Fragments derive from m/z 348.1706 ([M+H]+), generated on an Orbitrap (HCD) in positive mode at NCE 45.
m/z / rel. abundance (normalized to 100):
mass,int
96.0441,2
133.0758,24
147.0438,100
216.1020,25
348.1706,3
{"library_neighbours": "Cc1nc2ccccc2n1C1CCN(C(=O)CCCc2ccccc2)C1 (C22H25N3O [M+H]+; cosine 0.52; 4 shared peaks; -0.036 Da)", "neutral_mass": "347.1634", "formula": "C21H21N3O2", "smiles": "CC(=O)c1ccc(C(=O)N2CCC(n3c(C)nc4ccccc43)C2)cc1"}
